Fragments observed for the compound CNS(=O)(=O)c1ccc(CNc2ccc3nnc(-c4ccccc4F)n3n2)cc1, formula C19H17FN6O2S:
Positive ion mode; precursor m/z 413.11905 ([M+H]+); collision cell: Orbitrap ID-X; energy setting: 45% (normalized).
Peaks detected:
54.03363:43 120.08047:77 211.07941:26 215.07275:89 229.07585:75 318.11505:54 319.12271:100 413.11948:71
